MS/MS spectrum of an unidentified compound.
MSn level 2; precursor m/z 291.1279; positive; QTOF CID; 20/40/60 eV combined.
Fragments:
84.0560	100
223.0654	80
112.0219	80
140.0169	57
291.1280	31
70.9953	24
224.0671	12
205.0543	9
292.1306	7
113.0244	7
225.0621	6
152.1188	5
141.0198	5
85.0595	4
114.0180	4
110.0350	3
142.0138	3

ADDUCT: [M+H]+
NEUTRAL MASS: 290.1201
PRECURSOR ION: C14H19N4OS+
FRAGMENTS: 223.0654 C9H11N4OS+, 205.0543 C9H9N4S+, 140.0169 C6H6NOS+, 112.0219 C5H6NS+, 84.0560 C3H6N3+
FORMULA: C14H18N4OS
RDBE: 8
GROUPS: amide; pyrazole; thiazole
SMILES: C(C(=O)Nc1ccnn1C1CCCC1)c1csc(C)n1
